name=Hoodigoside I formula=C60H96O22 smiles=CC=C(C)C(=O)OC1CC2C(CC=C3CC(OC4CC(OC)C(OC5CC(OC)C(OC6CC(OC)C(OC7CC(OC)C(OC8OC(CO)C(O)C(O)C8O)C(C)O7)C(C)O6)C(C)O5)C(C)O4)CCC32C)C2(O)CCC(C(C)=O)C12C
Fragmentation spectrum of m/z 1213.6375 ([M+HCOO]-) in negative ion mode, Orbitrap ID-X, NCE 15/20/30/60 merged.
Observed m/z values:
ABUNDANT [30-100%] | 99.0448
LESS ABUNDANT [5-30%] | 161.0450
LOW ABUNDANCE [0-5%] | 101.0248 / 113.0240
